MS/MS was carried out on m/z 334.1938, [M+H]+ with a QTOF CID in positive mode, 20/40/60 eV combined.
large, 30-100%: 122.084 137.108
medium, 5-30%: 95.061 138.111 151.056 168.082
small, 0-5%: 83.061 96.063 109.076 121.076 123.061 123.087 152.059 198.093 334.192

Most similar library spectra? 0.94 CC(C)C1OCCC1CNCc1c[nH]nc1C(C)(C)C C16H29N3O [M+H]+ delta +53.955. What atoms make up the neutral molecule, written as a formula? C18H24FN3O2. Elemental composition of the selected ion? C18H25FN3O2+. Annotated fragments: 168.082 C9H11FNO+; 151.056 C9H8FO+; 137.108 C8H13N2+; 122.084 C7H10N2+; 95.061 C5H7N2+. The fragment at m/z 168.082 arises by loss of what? C9H14N2O. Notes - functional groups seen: secondary amine; benzene ring; pyrazole; aryl fluoride. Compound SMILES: c1c(F)cc(CCNCc2c[nH]nc2C(C)(C)C)c2c1COCO2.
